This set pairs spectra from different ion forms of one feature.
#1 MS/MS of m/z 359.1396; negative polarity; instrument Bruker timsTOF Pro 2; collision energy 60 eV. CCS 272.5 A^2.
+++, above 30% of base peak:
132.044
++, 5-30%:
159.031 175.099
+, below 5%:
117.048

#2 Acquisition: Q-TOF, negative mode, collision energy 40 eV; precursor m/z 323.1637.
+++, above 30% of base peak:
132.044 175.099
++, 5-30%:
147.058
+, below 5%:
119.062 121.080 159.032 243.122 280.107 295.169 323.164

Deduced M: 324.1702 from 359.1396 as [M+Cl]-; 324.1710 from 323.1637 as [M-H]-.
FORMULA: C17H20N6O
FRAGMENTS: from the [M+Cl]- precursor, 175.099 C9H11N4-; 159.031 C7H3N4O-; 132.044 C8H6NO-
SMILES: CC(C)n1ncc2cc(NC(=O)C3CCn4cncc4C3)cnc21
